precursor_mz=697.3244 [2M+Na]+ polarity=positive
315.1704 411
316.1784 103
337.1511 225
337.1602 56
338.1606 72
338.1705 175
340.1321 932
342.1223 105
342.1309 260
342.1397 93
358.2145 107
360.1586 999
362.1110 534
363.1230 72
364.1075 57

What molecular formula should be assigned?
C21H23NO3
Instrument:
Bruker timsTOF Pro 2
Which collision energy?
20 eV
Collision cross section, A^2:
247.2
